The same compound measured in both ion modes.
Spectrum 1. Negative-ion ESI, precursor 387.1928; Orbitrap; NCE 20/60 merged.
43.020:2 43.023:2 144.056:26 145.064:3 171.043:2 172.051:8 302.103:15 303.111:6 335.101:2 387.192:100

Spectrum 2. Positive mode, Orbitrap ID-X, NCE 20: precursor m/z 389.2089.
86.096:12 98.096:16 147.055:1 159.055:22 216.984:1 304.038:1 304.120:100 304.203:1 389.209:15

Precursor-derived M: 388.2001 from 387.1928 as [M-H]-, 388.2016 from 389.2089 as [M+H]+.
FORMULA	C22H24N6O
FRAGMENTS	from the [M-H]- precursor, 303.111 C17H13N5O-; 302.103 C17H12N5O-; 172.051 C9H6N3O-; 145.064 C8H7N3-; 144.056 C8H6N3-
SMILES	CC1CCCN1Cc1nc2ccc(NC(=O)c3ccc4c(cnn4C)c3)cc2[nH]1
